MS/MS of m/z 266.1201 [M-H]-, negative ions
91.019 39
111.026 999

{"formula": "C14H18FNO3", "smiles": "O=C(O)C1CCCN(CCOc2ccccc2F)C1", "instrument": "Bruker timsTOF Pro 2", "collision_energy": "40 eV", "ccs": "161.7"}
